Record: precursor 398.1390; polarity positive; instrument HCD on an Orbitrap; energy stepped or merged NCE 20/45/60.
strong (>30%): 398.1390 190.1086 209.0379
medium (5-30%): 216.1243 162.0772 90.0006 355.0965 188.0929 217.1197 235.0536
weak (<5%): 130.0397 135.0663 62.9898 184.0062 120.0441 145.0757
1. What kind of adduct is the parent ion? [M+H]+
2. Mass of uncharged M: 397.1321
3. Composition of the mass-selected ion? C18H20N7O2S+
4. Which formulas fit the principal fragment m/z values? 355.0965 C16H15N6O2S+; 216.1243 C11H14N5+; 209.0379 C9H9N2O2S+; 190.1086 C9H12N5+; 162.0772 C7H8N5+
5. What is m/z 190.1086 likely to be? C9H12N5+
6. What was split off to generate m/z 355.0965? C2H5N
7. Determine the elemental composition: C18H19N7O2S
8. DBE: 13
9. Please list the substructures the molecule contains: aniline nitrogen, sulfonamide, benzene ring, piperazine, imidazole, pyrimidine
10. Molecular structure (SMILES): CCn1cnc2c(N3CCN(C4=NS(=O)(=O)c5ccccc54)CC3)ncnc21
